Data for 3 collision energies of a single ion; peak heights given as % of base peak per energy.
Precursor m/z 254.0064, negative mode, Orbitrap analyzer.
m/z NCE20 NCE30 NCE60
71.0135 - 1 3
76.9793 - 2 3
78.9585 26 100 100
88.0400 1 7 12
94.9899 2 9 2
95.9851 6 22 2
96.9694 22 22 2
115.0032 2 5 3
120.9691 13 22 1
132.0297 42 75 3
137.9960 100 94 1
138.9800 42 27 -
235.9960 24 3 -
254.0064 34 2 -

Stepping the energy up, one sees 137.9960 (C2H5NO4P-) lose its lead to 78.9585 (O3P-).
What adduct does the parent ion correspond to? [M-H]-
What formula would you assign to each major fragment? 235.9960 C6H7NO7P-, 137.9960 C2H5NO4P-, 132.0297 C4H6NO4-, 120.9691 C2H2O4P-, 96.9694 H2O4P-, 88.0400 C3H6NO2-, 78.9585 O3P-
What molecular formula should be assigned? C6H10NO8P
Classification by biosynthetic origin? Amino acids and Peptides / Small peptides / Dipeptides
Compound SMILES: O=C(O)CC(NC(=O)CP(=O)(O)O)C(=O)O
So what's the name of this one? Sparfosic acid
